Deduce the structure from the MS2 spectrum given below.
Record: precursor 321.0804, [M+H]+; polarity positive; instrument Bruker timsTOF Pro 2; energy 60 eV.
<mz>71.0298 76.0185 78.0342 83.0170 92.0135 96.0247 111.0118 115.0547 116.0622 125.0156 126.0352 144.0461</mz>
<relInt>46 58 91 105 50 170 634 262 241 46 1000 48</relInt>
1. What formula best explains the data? C16H14ClFN2O2
2. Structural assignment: COc1cnc(C(=O)N2CC(c3ccc(Cl)cc3)C2)c(F)c1
